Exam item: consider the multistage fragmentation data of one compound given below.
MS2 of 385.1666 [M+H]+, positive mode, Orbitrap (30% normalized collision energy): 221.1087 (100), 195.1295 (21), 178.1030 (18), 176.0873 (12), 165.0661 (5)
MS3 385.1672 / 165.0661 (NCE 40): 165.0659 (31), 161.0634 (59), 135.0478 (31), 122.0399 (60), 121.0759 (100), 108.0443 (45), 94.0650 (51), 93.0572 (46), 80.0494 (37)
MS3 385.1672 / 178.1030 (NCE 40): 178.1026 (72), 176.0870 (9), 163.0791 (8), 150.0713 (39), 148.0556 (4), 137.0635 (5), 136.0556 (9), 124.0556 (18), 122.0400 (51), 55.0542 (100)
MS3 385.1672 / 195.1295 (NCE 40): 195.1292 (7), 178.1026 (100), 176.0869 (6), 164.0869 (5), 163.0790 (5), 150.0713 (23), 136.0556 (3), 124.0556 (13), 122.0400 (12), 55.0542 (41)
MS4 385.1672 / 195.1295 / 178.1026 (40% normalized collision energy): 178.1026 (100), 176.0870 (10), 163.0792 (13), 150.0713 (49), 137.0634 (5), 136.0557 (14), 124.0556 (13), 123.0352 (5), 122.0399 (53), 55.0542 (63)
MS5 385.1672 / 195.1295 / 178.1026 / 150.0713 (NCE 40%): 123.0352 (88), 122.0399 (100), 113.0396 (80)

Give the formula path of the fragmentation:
C20H22FN4O3+, minus C12H13FN2O gives C8H9N2O2+
C20H22FN4O3+, minus C9H9N3O3 gives C11H13FN+
C20H22FN4O3+, minus C9H6N2O3 gives C11H16FN2+, minus H3N gives C11H13FN+, minus C2H4 gives C9H9FN+
1. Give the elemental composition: C20H21FN4O3
2. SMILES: Cn1c(=O)oc2cc(NC(=O)NCC3CCN(c4ccc(F)cc4)C3)ccc21
3. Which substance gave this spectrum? 1-{[1-(4-fluorophenyl)pyrrolidin-3-yl]methyl}-3-(3-methyl-2-oxo-2,3-dihydro-1,3-benzoxazol-6-yl)urea
